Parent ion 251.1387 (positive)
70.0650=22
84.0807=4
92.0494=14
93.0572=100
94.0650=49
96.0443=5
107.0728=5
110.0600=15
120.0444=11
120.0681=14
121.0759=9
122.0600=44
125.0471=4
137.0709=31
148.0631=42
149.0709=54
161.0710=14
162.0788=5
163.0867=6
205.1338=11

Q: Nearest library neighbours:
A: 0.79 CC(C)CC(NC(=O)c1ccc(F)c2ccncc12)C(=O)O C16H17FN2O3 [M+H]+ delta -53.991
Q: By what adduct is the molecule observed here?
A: [M+H]+
Q: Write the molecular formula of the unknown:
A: C13H18N2O3
Q: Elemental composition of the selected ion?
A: C13H19N2O3+
Q: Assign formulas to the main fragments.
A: 149.0709 C8H9N2O+, 148.0631 C8H8N2O+, 122.0600 C7H8NO+, 94.0650 C6H8N+, 93.0572 C6H7N+
Q: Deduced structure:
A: Cc1cncc(C(=O)NC(CC(C)C)C(=O)O)c1
Q: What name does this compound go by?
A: (2R)-4-methyl-2-[(5-methylpyridin-3-yl)formamido]pentanoic acid
Q: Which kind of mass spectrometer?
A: Orbitrap ID-X
Q: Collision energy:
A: NCE 60
